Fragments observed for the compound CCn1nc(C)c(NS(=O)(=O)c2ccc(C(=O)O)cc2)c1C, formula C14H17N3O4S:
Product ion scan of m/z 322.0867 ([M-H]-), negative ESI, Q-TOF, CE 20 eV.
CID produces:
m/z 278.0976 intensidad 1.00 <C13H16N3O2S->
m/z 141.0017 intensidad 0.78 <C6H5O2S->
m/z 322.0877 intensidad 0.52 <C14H16N3O4S->
m/z 139.9941 intensidad 0.31
m/z 120.0215 intensidad 0.02
